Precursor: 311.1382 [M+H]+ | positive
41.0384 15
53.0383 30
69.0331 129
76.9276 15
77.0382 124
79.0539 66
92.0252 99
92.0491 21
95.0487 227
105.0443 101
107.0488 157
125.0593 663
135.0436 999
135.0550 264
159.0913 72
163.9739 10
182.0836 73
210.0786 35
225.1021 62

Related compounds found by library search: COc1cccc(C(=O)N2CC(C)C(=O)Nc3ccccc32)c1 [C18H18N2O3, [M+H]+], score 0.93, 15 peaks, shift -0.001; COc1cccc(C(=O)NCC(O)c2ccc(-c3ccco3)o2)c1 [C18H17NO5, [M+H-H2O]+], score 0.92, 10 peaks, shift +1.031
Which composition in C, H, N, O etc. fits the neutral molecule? C18H18N2O3
Interpreted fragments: 135.0550 C7H7N2O+, 135.0436 C8H7O2+, 107.0488 C7H7O+, 95.0487 C6H7O+, 69.0331 C4H5O+
In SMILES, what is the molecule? COc1cccc(C(=O)N2c3ccccc3NC(=O)CC2C)c1
Which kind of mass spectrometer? Orbitrap ID-X
Collision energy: NCE 60%
